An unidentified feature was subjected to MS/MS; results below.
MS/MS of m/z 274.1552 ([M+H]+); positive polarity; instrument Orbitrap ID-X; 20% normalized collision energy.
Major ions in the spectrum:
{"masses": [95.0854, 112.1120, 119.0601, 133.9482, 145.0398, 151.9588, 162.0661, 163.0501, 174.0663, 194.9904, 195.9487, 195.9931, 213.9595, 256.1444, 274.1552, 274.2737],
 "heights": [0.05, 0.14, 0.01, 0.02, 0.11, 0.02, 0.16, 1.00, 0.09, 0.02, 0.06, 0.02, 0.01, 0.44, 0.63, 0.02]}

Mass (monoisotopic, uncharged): 273.1477. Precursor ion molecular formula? C15H20N3O2+. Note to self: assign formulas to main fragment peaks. 256.1444 C15H18N3O+, 174.0663 C9H8N3O+, 162.0661 C8H8N3O+, 145.0398 C8H5N2O+, 112.1120 C7H14N+. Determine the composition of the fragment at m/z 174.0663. C9H8N3O+. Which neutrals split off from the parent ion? H2O (water) to 256.1444. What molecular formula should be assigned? C15H19N3O2. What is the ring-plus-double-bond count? 8. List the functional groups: amide, alcohol, pyridine. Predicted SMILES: O=C(NCC(O)C1CCCC1)c1cc2cccnc2[nH]1.
